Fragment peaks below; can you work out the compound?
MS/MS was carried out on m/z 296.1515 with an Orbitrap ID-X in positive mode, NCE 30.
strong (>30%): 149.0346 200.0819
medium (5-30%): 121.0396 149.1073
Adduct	[M+H]+
Formula	C16H17N5O
Smiles	Cc1n[nH]c(C)c1C1CCCN1C(=O)c1ccc(C#N)cn1
